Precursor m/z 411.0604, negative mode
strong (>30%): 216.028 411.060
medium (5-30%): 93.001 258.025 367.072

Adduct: [M-H]-
Candidate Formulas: C12H13F4N6O4P (+1.2 ppm), C18H21ClN2O3S2 (-1.3 ppm), C14H24Cl2F2O5S (-3.1 ppm), C21H14F2N2O3S (-4.0 ppm), C18H18ClFN2O4S (+4.1 ppm); 134 CHNOPSFCl formulas within 5 ppm
Formula: C21H14F2N2O3S
Precursor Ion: C21H13F2N2O3S-
Groups: ketone; benzene ring; thiophene; pyrimidine; aryl fluoride
Smiles: O=C(Cn1c(=O)n(Cc2ccc(F)cc2)c(=O)c2sccc21)c1ccc(F)cc1
Instrument: Orbitrap ID-X
Collision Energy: NCE 20
